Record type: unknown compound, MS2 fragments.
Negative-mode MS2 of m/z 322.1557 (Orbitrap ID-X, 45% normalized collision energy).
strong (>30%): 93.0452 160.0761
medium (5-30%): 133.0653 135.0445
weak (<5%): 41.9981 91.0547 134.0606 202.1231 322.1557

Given [M-H]-, one obtains M = 322.1557 + 1.0073 = 323.1630 Da.
The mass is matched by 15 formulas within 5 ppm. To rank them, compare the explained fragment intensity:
C9H19F2N9O2 0.0 ppm, 100%
C19H21N3O2 -1.2 ppm, 100%
C16H22FN3O3 -4.8 ppm, 100%
C12H18FN9O +3.5 ppm, 92%
Coverage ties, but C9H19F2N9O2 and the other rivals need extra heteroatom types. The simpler C19H21N3O2 is right (-1.2 ppm; RDBE 11).
Annotated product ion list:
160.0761 C10H10NO-, loss of C9H10N2O
134.0606 C8H8NO-, loss of C11H12N2O
133.0653 C9H9O-, loss of C10H11N3O
93.0452 C5H5N2-, loss of C14H15NO2
41.9981 CNO-, loss of C18H20N2O; cyanate
Each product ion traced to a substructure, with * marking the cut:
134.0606 *N(*)C(=O)c1ccc(C)cc1
93.0452 *Nc1ccncc1
ID: Cc1ccc(C(=O)N2CCCC(C(=O)Nc3ccncc3)C2)cc1  FORMULA: C19H21N3O2
